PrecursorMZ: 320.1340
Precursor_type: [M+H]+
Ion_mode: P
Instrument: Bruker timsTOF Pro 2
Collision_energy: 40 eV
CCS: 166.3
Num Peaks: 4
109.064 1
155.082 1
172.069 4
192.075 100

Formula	C12H16F3N5O2
Fragments	192.075 C7H9F3N3+
Groups	amide; imide; urea; pyrazole; trifluoromethyl
Smiles	FC(F)(F)Cn1ccc(NC(C)C(=O)NC(=O)NC2CC2)n1
